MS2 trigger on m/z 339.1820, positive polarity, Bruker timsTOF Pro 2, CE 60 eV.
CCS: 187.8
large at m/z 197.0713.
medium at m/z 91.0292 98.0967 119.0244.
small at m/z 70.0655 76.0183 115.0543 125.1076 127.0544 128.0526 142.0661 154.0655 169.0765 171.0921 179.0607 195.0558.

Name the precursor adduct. [M+H]+. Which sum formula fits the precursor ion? C19H23N4O2+. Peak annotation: 197.0713 C12H9N2O+, 154.0655 C11H8N+, 119.0244 C6H3N2O+, 98.0967 C6H12N+, 91.0292 C5H3N2+. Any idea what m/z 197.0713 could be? C12H9N2O+. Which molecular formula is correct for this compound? C19H22N4O2. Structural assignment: CCN1CCCC(NC(=O)Nc2ccnc(-c3ccccc3)c2)C1=O.
